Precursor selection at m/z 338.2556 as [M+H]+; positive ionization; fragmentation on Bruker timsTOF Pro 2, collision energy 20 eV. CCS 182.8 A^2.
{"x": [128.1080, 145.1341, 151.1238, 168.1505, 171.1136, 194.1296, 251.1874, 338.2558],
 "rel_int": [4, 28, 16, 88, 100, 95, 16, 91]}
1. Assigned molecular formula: C17H31N5O2
2. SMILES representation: Cc1cc(C)n(CC(C)CNC(=O)NCC(C)N2CCOCC2)n1
3. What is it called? 3-[3-(3,5-dimethyl-1H-pyrazol-1-yl)-2-methylpropyl]-1-[2-(morpholin-4-yl)propyl]urea
